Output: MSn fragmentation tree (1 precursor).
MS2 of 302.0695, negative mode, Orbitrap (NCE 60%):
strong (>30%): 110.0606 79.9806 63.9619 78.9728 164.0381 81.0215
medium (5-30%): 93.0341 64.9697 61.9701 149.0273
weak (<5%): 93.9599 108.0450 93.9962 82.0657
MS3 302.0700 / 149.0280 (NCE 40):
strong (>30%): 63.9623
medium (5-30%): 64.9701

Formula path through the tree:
C12H16NO6S-, minus C7H7NO3 gives C5H9O3S-
ADDUCT: [M-H]-
FORMULA: C12H17NO6S
SMILES: Cc1oc(CNS(=O)(=O)CC2CCCO2)cc1C(=O)O
